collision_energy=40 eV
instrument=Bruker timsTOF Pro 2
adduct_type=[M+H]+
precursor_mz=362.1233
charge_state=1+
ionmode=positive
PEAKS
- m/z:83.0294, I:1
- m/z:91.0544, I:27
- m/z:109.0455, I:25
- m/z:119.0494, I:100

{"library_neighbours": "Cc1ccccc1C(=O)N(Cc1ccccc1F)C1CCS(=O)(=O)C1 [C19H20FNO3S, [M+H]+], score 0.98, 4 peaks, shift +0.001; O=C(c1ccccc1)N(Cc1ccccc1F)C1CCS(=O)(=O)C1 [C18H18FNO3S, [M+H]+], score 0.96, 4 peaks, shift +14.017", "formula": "C19H20FNO3S", "diagnostic_ions": "109.0455 = fluorobenzyl, 91.0544 = benzyl/tropylium", "rdbe": "10", "smiles": "Cc1ccc(C(=O)N(Cc2ccccc2F)C2CCS(=O)(=O)C2)cc1"}
